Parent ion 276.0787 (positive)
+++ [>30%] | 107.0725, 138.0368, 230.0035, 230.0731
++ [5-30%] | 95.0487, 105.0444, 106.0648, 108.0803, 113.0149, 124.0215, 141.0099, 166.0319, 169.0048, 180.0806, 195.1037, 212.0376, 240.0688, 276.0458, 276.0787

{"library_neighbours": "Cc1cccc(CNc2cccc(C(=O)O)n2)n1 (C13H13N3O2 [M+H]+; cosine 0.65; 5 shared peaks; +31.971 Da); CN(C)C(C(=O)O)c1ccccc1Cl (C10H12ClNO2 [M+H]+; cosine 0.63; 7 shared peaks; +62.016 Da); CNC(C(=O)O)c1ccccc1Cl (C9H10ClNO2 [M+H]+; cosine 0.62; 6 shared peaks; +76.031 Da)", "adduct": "[M+H]+", "neutral_mass": "275.0713", "candidate_formulas": "C15H14ClNO2 (+0.4 ppm), C10H11F2N3O4 (-1.2 ppm), C11H15FNO4P (-3.1 ppm), C10H15Cl2N5 (+3.5 ppm), C12H15ClFNO3 (-3.7 ppm); 15 CHNOPSFCl formulas within 5 ppm", "formula": "C15H14ClNO2", "fragments": "230.0731 C14H13ClN+; 180.0806 C13H10N+; 169.0048 C8H6ClO2+; 141.0099 C7H6ClO+; 113.0149 C6H6Cl+; 108.0803 C7H10N+; 107.0725 C7H9N+; 106.0648 C7H8N+", "groups": "carboxylic acid; aniline nitrogen; benzene ring; aryl chloride", "name": "(4-Chloro-phenyl)-o-tolylamino-acetic acid", "smiles": "Cc1ccccc1NC(C(=O)O)c1ccc(Cl)cc1", "instrument": "Orbitrap ID-X", "collision_energy": "merged NCE 15/20/60"}
